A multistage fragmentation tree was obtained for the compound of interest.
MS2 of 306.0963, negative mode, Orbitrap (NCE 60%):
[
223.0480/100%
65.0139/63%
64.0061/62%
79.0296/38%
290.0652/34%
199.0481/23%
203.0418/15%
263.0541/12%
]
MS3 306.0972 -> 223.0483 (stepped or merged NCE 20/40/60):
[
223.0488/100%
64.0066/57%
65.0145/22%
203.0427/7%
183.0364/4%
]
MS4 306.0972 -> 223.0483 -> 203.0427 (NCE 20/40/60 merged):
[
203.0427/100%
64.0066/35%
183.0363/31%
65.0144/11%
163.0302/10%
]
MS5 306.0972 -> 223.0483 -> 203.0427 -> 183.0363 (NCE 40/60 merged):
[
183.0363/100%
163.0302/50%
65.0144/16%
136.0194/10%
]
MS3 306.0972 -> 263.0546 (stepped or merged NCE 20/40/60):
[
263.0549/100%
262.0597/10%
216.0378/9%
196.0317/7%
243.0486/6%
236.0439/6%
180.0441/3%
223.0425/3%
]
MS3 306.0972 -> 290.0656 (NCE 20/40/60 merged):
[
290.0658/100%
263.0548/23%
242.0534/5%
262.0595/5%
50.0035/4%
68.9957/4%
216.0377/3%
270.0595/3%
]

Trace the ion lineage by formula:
C14H11F3N5- -(C2H5N)-> C12H6F3N4-
C14H11F3N5- -(CH4)-> C13H7F3N5-
{"adduct": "[M-H]-", "formula": "C14H12F3N5", "smiles": "Cn1ncc2c(Nc3cccc(CC(F)(F)F)c3)ncnc21"}
